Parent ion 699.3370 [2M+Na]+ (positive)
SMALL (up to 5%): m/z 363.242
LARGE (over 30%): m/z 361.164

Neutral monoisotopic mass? 338.1743. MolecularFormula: C19H22N4O2. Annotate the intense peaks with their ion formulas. 361.164 C19H22N4NaO2+. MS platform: Bruker timsTOF Pro 2. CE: 20 eV. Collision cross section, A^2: 251.7.
